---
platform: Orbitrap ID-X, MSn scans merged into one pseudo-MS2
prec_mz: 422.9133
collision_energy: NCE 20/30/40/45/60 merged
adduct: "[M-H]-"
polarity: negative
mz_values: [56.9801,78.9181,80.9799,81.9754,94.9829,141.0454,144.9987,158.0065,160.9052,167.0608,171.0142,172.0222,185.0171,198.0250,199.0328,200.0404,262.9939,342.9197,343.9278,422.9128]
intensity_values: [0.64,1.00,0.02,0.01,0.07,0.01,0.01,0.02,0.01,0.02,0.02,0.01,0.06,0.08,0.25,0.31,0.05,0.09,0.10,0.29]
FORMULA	C12H13BrN2O4S3
PRECURSOR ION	C12H12BrN2O4S3-
DIAGNOSTIC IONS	78.9181 = bromide
NAME	5-bromo-N-{3-[methyl(methylsulfonyl)amino]phenyl}-2-thiophenesulfonamide
SMILES	S(=O)(=O)(Nc1cccc(N(C)S(C)(=O)=O)c1)c1ccc(Br)s1
